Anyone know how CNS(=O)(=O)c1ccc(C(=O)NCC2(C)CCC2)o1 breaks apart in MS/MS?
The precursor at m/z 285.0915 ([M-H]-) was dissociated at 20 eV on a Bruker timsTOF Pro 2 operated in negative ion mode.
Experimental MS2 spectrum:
strong (>30%): 285.091 160.008 206.106 96.045
medium (5-30%): 81.022 144.984 192.104 132.012 112.041
weak (<5%): 190.086 221.131 267.082 84.047 164.071
CCS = 173.5
